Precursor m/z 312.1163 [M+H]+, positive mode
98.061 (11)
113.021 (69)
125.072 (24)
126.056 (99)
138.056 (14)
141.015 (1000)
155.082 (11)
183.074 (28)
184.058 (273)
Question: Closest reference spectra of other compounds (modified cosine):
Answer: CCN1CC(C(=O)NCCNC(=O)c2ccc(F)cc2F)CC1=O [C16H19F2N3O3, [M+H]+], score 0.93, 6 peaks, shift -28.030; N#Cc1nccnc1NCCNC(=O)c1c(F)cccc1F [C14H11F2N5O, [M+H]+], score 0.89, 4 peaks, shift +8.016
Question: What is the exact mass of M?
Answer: 311.1081
Question: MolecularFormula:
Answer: C14H15F2N3O3
Question: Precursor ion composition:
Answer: C14H16F2N3O3+
Question: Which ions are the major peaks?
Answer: 184.058 C9H8F2NO+; 141.015 C7H3F2O+; 113.021 C6H3F2+
Question: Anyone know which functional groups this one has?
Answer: amide, lactam, benzene ring, aryl fluoride
Question: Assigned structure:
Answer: O=C1CC(C(=O)NCCNC(=O)c2ccc(F)cc2F)CN1
Question: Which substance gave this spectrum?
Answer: 2,4-difluoro-N-{2-[(5-oxopyrrolidin-3-yl)formamido]ethyl}benzamide
Question: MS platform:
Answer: Bruker timsTOF Pro 2
Question: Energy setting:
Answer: 40 eV
Question: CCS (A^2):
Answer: 163.3
